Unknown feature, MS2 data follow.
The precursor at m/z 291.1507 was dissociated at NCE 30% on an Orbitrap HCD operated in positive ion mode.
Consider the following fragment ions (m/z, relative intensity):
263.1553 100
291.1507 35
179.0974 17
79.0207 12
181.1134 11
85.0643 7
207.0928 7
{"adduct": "[M+H-H2O]+", "formula": "C16H21FN2O3", "smiles": "CC(CC(=O)O)CC(=O)N1CCN(c2ccc(F)cc2)CC1"}
